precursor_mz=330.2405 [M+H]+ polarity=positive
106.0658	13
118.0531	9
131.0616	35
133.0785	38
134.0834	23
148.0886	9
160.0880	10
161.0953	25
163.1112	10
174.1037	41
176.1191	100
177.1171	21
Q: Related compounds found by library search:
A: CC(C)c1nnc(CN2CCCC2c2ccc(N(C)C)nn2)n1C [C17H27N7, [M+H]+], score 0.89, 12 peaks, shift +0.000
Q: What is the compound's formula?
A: C17H27N7
Q: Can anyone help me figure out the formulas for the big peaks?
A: 176.1191 C10H14N3+, 174.1037 C10H12N3+, 161.0953 C9H11N3+, 133.0785 C8H9N2+, 131.0616 C8H7N2+
Q: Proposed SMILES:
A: CC(C)Cn1ncnc1CN1CCCC1c1ccc(N(C)C)nn1
Q: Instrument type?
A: Bruker timsTOF Pro 2
Q: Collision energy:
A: 60 eV
Q: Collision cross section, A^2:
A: 183.0
